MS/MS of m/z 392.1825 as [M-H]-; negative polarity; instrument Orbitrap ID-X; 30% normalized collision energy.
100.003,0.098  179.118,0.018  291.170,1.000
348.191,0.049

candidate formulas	C19H27N3O6 (-0.5 ppm), C10H29FN7O6P (-0.8 ppm), C18H33FNO3PS (-1.3 ppm), C10H29F2N9OS2 (-1.7 ppm), C14H30F3N3O4S (-2.9 ppm); 39 CHNOPSFCl formulas within 5 ppm
formula	C19H27N3O6
fragments	348.191 C18H26N3O4-, 291.170 C16H23N2O3-, 100.003 C3H2NO3-
groups	carboxylic acid, amide, imide, urea
smiles	O=C(O)CNC(=O)C1C(=O)N(C2CCCCC2)C(=O)N(C2CCCCC2)C1=O
name	Daprodustat
